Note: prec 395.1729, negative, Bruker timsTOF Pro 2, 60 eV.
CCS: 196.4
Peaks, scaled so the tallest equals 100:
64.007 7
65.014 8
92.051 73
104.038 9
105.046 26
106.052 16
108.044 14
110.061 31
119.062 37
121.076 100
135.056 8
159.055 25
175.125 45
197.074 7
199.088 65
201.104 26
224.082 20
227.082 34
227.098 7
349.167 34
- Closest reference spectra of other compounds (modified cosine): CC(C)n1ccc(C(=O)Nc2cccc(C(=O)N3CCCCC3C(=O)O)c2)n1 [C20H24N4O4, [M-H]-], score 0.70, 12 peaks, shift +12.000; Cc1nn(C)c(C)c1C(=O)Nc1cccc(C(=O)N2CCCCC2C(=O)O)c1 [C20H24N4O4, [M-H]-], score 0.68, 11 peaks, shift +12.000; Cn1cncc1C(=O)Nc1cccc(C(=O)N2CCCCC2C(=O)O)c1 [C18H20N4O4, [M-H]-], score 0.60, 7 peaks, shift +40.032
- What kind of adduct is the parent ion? [M-H]-
- Formula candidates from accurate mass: C21H24N4O4 (+1.1 ppm), C12H27F3N4O7 (-7.6 ppm), C18H34ClFN2S2 (-8.6 ppm); 97 CHNOPSFCl formulas within 10 ppm
- Suggest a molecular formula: C21H24N4O4
- Fragmentation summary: 199.088 C12H11N2O-; 175.125 C11H15N2-; 121.076 C7H9N2-; 119.062 C7H7N2-; 92.051 C6H6N-
- Resolved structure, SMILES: n1c(C(=O)Nc2cccc(C(=O)N3CCCCC3C(=O)O)c2)cc(C2CC2)n1C
